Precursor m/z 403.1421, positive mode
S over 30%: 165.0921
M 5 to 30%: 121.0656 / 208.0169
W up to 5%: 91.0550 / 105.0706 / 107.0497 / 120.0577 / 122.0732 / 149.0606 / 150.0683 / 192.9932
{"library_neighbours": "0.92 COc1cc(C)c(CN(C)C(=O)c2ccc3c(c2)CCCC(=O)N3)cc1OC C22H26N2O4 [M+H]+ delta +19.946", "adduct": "[M+H]+", "neutral_mass": "402.1346", "candidate_formulas": "C21H23ClN2O4 (+0.5 ppm), C20H15FN8O (-1.1 ppm), C18H24ClFN2O5 (-2.4 ppm), C13H23F5O8 (+8.7 ppm); 168 CHNOPSFCl formulas within 10 ppm", "formula": "C21H23ClN2O4", "diagnostic_ions": "121.0656 = methoxybenzyl, 107.0497 = hydroxybenzyl", "groups": "amide; methoxy; benzene ring; indole; aryl chloride", "name": "6-chloro-N-[(4,5-dimethoxy-2-methylphenyl)methyl]-5-methoxy-N-methyl-1H-indole-3-carboxamide", "smiles": "c1(C)cc(OC)c(OC)cc1CN(C)C(=O)c1c[nH]c2cc(Cl)c(OC)cc12", "instrument": "Bruker timsTOF Pro 2", "collision_energy": "stepped 20/40/60 eV", "ccs": "200.4"}
